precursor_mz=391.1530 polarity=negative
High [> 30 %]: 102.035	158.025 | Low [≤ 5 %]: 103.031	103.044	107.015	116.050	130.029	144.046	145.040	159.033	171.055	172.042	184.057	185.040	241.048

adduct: [M-H]-
candidate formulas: C20H20N6O3 (+1.5 ppm), C16H25FN2O8 (+2.0 ppm), C12H24N8O5S (+3.2 ppm), C14H28ClF3N4OS (-5.5 ppm); 126 CHNOPSFCl formulas within 10 ppm
formula: C20H20N6O3
smiles: Cc1noc2nc(-c3ccco3)cc(C(=O)NCc3nnc4n3CCCCC4)c12
instrument: Bruker timsTOF Pro 2
collision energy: 60 eV
ccs: 196.1
